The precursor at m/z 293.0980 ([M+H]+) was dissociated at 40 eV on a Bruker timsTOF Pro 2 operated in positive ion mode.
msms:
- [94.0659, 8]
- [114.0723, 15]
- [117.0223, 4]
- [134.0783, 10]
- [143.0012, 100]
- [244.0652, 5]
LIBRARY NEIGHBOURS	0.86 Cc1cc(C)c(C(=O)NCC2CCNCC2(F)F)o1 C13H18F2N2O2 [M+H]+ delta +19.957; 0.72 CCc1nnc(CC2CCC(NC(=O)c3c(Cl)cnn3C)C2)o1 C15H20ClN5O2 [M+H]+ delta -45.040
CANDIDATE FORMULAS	C11H15ClF2N4O (+1.6 ppm), C7H16F3N4O3P (-1.7 ppm), C11H12N6O4 (-4.4 ppm), C14H13F5O (+7.1 ppm); 45 CHNOPSFCl formulas within 10 ppm
FORMULA	C11H15ClF2N4O
FRAGMENTS	244.0652 C10H12ClFN3O+, 143.0012 C5H4ClN2O+, 134.0783 C6H10F2N+, 117.0223 C4H6ClN2+, 114.0723 C6H9FN+
GROUPS	amide, secondary amine, piperidine, pyrazole, aryl chloride
SMILES	Cn1ncc(Cl)c1C(=O)NCC1CCNCC1(F)F
